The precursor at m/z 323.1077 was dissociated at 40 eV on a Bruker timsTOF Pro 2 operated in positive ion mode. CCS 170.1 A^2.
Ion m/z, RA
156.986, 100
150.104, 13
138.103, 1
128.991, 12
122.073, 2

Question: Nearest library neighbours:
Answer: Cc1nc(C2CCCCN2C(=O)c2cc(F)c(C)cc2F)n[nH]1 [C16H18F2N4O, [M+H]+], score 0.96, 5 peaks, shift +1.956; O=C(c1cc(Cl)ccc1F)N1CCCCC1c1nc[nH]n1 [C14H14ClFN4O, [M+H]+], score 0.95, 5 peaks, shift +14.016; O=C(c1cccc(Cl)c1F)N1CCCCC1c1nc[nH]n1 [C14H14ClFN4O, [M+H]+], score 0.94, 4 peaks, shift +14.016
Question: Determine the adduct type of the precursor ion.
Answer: [M+H]+
Question: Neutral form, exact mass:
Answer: 322.0997
Question: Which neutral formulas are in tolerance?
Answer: C15H16ClFN4O (+2.3 ppm), C17H16F2O4 (-3.9 ppm), C9H17F3N2O7 (+5.1 ppm), C10H16F2N6O2S (-6.0 ppm); 67 CHNOPSFCl formulas within 10 ppm
Question: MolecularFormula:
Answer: C15H16ClFN4O
Question: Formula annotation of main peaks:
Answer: 156.986 C7H3ClFO+; 128.991 C6H3ClF+
Question: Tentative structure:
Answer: Cc1nc(C2CCCCN2C(=O)c2cccc(F)c2Cl)n[nH]1
